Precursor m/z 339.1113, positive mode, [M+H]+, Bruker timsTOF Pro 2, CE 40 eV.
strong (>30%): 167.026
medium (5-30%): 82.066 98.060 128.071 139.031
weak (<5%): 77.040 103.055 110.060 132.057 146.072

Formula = C16H19ClN2O4
Smiles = O=C(NCc1cc(Cl)cc2c1OCC2)C1CCC(C(=O)O)NC1
